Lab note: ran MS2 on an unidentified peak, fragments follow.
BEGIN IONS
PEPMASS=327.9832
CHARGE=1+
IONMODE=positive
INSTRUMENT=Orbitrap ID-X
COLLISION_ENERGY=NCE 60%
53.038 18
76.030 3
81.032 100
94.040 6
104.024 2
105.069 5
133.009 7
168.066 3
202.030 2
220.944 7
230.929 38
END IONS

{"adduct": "[M+H]+", "formula": "C12H10INO2", "name": "N-(furan-2-ylmethyl)-4-iodobenzamide", "smiles": "O=C(NCc1ccco1)c1ccc(I)cc1"}
